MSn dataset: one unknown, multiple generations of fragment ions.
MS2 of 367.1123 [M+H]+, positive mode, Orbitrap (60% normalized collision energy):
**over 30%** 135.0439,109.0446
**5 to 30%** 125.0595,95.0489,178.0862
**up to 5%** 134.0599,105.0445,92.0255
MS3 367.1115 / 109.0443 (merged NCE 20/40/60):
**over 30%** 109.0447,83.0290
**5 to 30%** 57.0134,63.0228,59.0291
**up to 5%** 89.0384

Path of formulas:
C17H20FN2O4S+, minus C10H14N2O4S gives C7H6F+
FORMULA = C17H19FN2O4S
SMILES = COc1cccc(C(=O)NCCS(=O)(=O)NCc2ccc(F)cc2)c1
